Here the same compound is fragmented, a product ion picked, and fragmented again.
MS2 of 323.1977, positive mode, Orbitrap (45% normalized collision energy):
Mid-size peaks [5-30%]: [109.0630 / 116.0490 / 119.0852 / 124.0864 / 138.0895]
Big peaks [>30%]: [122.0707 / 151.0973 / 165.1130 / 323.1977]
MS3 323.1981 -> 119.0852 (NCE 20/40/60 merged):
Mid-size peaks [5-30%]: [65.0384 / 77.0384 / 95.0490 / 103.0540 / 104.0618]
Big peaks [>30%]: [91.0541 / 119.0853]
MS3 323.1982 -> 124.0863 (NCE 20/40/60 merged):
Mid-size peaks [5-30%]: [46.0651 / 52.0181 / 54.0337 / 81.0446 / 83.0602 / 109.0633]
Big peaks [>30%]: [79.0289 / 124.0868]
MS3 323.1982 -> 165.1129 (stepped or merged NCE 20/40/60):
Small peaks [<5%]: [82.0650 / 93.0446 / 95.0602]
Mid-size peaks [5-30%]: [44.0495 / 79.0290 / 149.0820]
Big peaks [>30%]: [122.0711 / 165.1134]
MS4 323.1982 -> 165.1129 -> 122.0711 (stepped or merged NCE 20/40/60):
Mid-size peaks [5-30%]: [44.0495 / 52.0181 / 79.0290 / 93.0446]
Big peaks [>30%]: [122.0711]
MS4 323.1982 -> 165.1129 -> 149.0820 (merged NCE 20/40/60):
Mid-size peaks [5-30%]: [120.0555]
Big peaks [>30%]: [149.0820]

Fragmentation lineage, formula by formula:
C18H23N6+ -(C12H13N3)-> C6H10N3+
C18H23N6+ -(C10H10N2)-> C8H13N4+ -(C2H5N)-> C6H8N3+
C18H23N6+ -(C10H10N2)-> C8H13N4+ -(CH4)-> C7H9N4+
Q: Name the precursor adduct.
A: [M+H]+
Q: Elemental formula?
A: C18H22N6
Q: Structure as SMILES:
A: CN(C)c1ccc(N2CCN(Cc3ccc(C#N)cc3)CC2)nn1
